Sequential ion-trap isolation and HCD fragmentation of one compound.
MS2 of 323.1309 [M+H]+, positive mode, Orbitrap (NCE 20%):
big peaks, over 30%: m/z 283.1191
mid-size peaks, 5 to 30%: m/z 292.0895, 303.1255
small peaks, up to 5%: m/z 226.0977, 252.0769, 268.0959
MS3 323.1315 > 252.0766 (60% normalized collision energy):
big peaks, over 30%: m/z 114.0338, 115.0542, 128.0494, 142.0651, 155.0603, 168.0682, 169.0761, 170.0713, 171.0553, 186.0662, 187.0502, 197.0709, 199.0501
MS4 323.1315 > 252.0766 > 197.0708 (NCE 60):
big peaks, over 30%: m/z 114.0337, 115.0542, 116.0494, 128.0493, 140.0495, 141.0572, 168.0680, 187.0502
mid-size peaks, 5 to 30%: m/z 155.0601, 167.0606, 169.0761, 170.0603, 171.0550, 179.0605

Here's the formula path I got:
C15H17F2N4O2+ -(CH7F2N)-> C14H10N3O2+ -(C2HNO)-> C12H9N2O+
Which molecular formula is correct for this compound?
C15H16F2N4O2
Give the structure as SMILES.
CNC(=O)c1ccc(C)c(NC(=O)c2cn(C)nc2C(F)F)c1
